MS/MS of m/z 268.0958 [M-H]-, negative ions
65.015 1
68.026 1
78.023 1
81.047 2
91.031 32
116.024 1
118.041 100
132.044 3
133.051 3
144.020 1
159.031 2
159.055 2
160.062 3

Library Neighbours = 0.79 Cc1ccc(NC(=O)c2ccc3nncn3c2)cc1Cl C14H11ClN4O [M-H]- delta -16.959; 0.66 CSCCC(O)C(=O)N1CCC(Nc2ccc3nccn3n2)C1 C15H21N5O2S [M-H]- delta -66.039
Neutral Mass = 269.1025
Candidate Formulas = C12H11N7O (+2.1 ppm), C9H12FN7O2 (-2.1 ppm), C12H19N3S2 (+3.9 ppm), C17H13F2N (+5.5 ppm), C8H17ClFN5O2 (-8.9 ppm); 24 CHNOPSFCl formulas within 10 ppm
Formula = C12H11N7O
Rdbe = 11
Groups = amide; pyridine; pyrazole
Smiles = n1cncn1-c1ccc(NC(=O)c2cnn(C)c2)cn1
Instrument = Bruker timsTOF Pro 2
Collision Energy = 60 eV
Ccs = 162.6
